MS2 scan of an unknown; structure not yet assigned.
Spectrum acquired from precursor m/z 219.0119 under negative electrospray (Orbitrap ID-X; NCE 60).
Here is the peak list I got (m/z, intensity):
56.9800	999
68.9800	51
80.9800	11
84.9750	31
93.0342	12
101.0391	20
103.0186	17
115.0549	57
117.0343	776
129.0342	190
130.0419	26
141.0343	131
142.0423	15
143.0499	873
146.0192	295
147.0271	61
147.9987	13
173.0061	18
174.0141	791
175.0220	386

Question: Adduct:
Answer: [M-H]-
Question: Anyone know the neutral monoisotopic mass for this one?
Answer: 220.0194
Question: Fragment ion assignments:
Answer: 175.0220 C10H7OS-, 174.0141 C10H6OS-, 147.0271 C9H7S-, 146.0192 C9H6S-
Question: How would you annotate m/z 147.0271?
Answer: C9H7S-
Question: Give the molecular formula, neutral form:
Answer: C11H8O3S
Question: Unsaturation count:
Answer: 8
Question: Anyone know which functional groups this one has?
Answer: carboxylic acid, phenol, benzene ring, thiophene
Question: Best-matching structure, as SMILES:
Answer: O=C(O)c1ccc(-c2ccc(O)cc2)s1
